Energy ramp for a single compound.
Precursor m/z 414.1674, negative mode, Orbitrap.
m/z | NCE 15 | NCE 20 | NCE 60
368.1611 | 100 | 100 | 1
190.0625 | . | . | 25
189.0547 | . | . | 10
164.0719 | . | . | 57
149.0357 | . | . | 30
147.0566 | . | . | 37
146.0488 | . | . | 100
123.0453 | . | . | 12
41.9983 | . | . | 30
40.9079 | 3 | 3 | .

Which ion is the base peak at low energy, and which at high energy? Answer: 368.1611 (C20H22N3O4-) and 146.0488 (C8H6N2O-), respectively.
adduct	[M+HCOO]-
fragments	368.1611 C20H22N3O4-, 190.0625 C9H8N3O2-, 147.0566 C8H7N2O-, 146.0488 C8H6N2O-, 41.9983 CNO-
formula	C20H23N3O4
name	N-[1-(4,5-dimethoxy-2-methylphenyl)ethyl]-3-methyl-2-oxo-2,3-dihydro-1H-1,3-benzodiazole-5-carboxamide
smiles	COc1cc(C)c(C(C)NC(=O)c2ccc3[nH]c(=O)n(C)c3c2)cc1OC
